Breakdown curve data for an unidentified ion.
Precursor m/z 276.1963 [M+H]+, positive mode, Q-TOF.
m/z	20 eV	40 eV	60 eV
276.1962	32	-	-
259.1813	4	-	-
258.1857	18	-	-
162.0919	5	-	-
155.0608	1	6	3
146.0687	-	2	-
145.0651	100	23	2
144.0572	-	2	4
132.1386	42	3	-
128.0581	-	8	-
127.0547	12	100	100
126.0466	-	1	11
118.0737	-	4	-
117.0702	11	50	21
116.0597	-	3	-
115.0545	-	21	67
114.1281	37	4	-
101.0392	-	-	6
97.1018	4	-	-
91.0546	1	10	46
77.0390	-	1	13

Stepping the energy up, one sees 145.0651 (C10H9O+) lose its lead to 127.0547 (C10H7+).
1. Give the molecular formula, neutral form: C17H25NO2
2. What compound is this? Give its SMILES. CCC(CC)(CO)CNC(=O)C1CC1c1ccccc1
